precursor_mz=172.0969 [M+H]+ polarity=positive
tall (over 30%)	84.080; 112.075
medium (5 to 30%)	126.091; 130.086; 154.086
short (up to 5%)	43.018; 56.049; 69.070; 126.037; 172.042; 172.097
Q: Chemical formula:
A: C8H13NO3
Q: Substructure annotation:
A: carboxylic acid, amide, piperidine
Q: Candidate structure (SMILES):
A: OC(=O)C1CCCN(C(C)=O)C1
Q: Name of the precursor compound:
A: 1-acetylpiperidine-3-carboxylic acid
Q: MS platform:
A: Orbitrap ID-X
Q: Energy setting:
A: NCE 30%
